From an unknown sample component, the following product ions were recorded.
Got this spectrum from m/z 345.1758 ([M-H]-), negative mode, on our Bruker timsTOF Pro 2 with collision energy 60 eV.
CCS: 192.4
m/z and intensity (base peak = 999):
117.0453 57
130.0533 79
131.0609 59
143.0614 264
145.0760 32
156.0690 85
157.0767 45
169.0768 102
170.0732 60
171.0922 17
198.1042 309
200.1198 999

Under [M-H]-, neutral M equals 345.1758 + 1.0073 = 346.1831 Da.
Formula: C18H26N4OS, +1.0 ppm, RDBE 8 (one of 40 candidates at 10 ppm).
Which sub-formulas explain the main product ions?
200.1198 C12H14N3-, loss of C6H11NOS
198.1042 C12H12N3-, loss of C6H13NOS
170.0732 C10H8N3-, loss of C8H17NOS
169.0768 C11H9N2-, loss of C7H16N2OS
156.0690 C10H8N2-, loss of C8H17N2OS
143.0614 C9H7N2-, loss of C9H18N2OS
130.0533 C8H6N2-, loss of C10H19N2OS
Fragment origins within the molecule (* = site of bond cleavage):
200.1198 *N1CCC(c2nc3ccccc3[nH]2)CC1
198.1042 *N1CCC(c2nc3ccccc3[nH]2)CC1
130.0533 *C(*)c1nc2ccccc2[nH]1
The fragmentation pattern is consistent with c12ccccc1[nH]c(C1CCN(C(=O)NC(CC)CSC)CC1)n2, formula C18H26N4OS.
